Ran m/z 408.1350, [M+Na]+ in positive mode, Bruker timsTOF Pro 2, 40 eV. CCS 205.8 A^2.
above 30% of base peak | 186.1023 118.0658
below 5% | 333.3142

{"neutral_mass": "385.1460", "formula": "C20H23N3O3S", "fragments": "186.1023 C11H12N3+", "name": "N-(3,5-dimethyl-1-phenyl-1H-pyrazol-4-yl)-4-methoxy-2,5-dimethylbenzene-1-sulfonamide", "smiles": "COc1cc(C)c(S(=O)(=O)Nc2c(C)nn(-c3ccccc3)c2C)cc1C"}
